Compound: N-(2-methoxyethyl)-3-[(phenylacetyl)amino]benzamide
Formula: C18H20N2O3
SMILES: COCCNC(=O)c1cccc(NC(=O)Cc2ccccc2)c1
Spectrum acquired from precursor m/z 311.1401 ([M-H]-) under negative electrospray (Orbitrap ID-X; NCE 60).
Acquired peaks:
big peaks [> 30 %] at m/z 41.9980 [CNO-] 92.0499 [C6H6N-] 91.0546 [C7H7-].
mid-size peaks [5–30 %] at m/z 118.0291 [C7H4NO-] 187.0503 [C10H7N2O2-] 117.0340 [C8H5O-] 44.9977 219.0759 [C11H11N2O3-].
